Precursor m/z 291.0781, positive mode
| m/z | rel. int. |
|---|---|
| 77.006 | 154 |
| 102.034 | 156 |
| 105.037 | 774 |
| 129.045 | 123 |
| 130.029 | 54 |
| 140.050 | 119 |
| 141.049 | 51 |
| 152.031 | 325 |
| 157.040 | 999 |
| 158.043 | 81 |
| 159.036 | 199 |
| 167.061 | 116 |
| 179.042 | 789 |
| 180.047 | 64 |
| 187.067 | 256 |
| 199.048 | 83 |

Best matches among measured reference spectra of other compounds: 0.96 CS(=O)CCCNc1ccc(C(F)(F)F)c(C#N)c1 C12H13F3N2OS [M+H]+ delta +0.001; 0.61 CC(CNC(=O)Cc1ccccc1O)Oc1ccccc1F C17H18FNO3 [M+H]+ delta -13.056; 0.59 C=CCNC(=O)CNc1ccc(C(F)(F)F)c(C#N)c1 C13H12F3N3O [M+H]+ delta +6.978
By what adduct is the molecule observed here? [M+H]+
Enter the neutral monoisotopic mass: 290.0701
Molecular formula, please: C12H13F3N2OS
Formula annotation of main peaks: 152.031 C8H4F2N+; 105.037 C4H9OS+; 102.034 C7H4N+
Annotated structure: C(F)(F)(F)c1ccc(C#N)cc1NCCCS(C)=O
Structure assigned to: 3-[(3-methanesulfinylpropyl)amino]-4-(trifluoromethyl)benzonitrile
Instrument: Bruker timsTOF Pro 2
Energy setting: 40 eV
Collision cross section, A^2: 160.8
